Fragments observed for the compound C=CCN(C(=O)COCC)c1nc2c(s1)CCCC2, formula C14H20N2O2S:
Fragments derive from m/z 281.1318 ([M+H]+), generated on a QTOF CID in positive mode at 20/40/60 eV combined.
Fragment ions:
79.054 67, 138.038 85 <C7H8NS+>, 140.054 153 <C7H10NS+>, 166.057 135 <C8H10N2S+>, 167.063 93 <C8H11N2S+>, 194.051 71 <C9H10N2OS+>, 207.096 471 <C11H15N2S+>, 235.091 999 <C12H15N2OS+>, 281.132 325 <C14H21N2O2S+>
